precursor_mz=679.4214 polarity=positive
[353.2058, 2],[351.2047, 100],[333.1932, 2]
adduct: [2M+Na]+
neutral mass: 328.2151
formula: C20H28N2O2
instrument: Bruker timsTOF Pro 2
collision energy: 60 eV
ccs: 262.3
